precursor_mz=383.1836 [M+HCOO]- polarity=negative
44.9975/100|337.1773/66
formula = C18H22N6O
precursor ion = C19H23N6O3-
smiles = Cc1nn(C)c(C)c1CCC(=O)NCc1ccc(-n2ccnc2)nc1
instrument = Orbitrap ID-X
collision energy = NCE 20%
